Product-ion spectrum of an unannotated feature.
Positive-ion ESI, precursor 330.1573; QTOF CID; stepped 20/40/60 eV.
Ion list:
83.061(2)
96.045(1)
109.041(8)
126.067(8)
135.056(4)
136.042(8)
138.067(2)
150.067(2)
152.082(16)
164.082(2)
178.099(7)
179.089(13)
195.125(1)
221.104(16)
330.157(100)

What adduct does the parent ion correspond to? [M+H]+
Empirical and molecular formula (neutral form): C16H19N5O3
Structure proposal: COc1ccnc(N2CCN(C(=O)c3cc(C4CC4)on3)CC2)n1
